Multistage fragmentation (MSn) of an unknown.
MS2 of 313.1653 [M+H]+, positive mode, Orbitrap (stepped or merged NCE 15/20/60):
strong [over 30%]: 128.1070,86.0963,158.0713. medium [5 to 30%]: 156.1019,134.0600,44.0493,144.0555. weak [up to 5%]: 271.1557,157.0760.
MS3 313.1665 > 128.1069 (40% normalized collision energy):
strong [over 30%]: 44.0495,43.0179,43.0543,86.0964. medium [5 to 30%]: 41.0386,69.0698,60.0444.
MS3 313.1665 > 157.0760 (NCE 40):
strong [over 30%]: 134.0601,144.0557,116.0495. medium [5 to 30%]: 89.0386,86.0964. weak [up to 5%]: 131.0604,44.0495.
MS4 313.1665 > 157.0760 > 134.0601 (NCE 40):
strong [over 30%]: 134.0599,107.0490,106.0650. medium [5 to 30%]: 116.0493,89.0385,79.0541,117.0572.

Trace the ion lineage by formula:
C17H21N4O2+ -(C10H7N3O)-> C7H14NO+
What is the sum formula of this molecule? C17H20N4O2
Translate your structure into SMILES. [nH]1ccc2cc(-c3noc(C(CC(C)C)NC(C)=O)n3)ccc12
